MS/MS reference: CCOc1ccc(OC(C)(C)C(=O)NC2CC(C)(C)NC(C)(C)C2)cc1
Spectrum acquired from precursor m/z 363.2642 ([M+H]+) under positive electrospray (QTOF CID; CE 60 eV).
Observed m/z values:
79.0553/181 [C6H7+],81.0711/544 [C6H9+],84.0819/999 [C5H10N+],95.0862/320 [C7H11+],98.0973/182 [C6H12N+],105.0707/177 [C8H9+],110.0969/253 [C7H12N+],123.0814/557 [C8H11O+],123.1176/355 [C9H15+],133.0655/305 [C9H9O+],151.0761/536 [C9H11O2+],179.1075/394 [C11H15O2+]
Ion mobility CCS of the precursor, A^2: 198.0
